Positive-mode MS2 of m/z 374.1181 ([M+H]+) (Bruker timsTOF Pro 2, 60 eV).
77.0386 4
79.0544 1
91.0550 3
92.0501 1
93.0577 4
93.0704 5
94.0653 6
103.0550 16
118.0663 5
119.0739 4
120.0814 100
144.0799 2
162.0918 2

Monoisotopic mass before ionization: 373.1096
Which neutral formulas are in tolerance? C18H19N3O4S (+3.2 ppm), C21H15F4NO (+4.9 ppm), C21H13F2N5 (-8.3 ppm), C9H20ClF4N5O4 (-8.5 ppm), C16H19N7S2 (-9.4 ppm); 112 CHNOPSFCl formulas within 10 ppm
MolecularFormula: C18H19N3O4S
Fragment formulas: 120.0814 C8H10N+; 118.0663 C8H8N+; 103.0550 C8H7+; 94.0653 C6H8N+; 77.0386 C6H5+
Calc. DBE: 11
Best-matching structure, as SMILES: CC(=O)Nc1cccc(C(C)NS(=O)(=O)Cc2noc3ccccc23)c1
